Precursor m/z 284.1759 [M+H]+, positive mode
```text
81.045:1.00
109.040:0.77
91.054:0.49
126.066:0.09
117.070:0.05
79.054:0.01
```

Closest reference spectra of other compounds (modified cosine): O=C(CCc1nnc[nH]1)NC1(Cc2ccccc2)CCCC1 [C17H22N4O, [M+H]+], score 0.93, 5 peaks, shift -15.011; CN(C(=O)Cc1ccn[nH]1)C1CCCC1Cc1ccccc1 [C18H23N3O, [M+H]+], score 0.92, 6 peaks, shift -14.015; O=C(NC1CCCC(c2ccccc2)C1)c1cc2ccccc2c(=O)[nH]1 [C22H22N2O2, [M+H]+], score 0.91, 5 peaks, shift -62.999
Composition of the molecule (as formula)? C17H21N3O
Main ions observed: 126.066 C5H8N3O+, 117.070 C9H9+, 109.040 C5H5N2O+, 91.054 C7H7+, 81.045 C4H5N2+
How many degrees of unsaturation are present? 9
Suggested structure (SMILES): O=C(Cc1ccn[nH]1)NC1(Cc2ccccc2)CCCC1
Instrument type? Bruker timsTOF Pro 2
CE: 40 eV
CCS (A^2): 167.6
